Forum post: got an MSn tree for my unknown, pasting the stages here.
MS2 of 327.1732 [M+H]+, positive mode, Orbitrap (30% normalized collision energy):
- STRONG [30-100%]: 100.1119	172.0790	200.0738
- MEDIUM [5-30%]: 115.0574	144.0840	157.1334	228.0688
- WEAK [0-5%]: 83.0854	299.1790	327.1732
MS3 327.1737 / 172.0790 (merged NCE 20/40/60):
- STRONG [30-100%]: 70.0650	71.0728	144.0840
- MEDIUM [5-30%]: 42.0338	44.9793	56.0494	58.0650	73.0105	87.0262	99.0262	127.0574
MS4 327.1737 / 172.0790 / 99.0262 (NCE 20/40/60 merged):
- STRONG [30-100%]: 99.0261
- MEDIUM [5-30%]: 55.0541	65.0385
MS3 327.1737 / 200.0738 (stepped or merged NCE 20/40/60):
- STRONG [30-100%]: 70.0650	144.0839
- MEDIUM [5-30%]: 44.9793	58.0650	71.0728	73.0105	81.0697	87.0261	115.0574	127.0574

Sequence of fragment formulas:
C16H27N2O3S+, minus C8H13NO2 gives C8H14NOS+, minus C3H7NO gives C5H7S+
C16H27N2O3S+, minus C7H13NO gives C9H14NO2S+
So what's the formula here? C16H26N2O3S
Any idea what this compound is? N-cyclohexyl-2-(2,6-diethyl-3,5-dioxothiomorpholin-4-yl)acetamide
Resolved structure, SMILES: CCC1SC(CC)C(=O)N(CC(=O)NC2CCCCC2)C1=O
